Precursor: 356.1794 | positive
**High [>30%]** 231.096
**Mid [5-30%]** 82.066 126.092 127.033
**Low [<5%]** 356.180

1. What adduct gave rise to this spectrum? [M+H]+
2. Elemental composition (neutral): C20H25N3OS
3. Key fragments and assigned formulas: 231.096 C13H15N2S+, 127.033 C5H7N2S+, 126.092 C7H12NO+
4. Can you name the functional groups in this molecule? amide; secondary amine; benzene ring; pyrrolidine; thiazole
5. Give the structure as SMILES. O=C(CCC1CCNC1)Nc1nc2c(s1)CC(c1ccccc1)CC2
6. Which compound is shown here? N-(6-phenyl-4,5,6,7-tetrahydro-1,3-benzothiazol-2-yl)-3-(pyrrolidin-3-yl)propanamide
7. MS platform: Bruker timsTOF Pro 2
8. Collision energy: stepped 20/40/60 eV
9. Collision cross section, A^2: 195.8
